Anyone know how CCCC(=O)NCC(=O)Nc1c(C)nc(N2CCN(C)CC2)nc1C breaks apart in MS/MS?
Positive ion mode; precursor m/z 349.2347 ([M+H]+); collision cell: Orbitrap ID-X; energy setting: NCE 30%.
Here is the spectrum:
strong (>30%): 292.177 349.234
medium (5-30%): 165.113 279.193
